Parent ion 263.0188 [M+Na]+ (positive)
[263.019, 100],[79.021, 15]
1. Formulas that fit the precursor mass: C8H5FN4O4 (+0.4 ppm), C8H13FO3S2 (+2.4 ppm), C10H9ClN2O3 (-2.5 ppm); 9 CHNOPSFCl formulas within 5 ppm
2. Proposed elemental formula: C10H9ClN2O3
3. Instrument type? Orbitrap ID-X
4. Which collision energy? 20% (normalized)
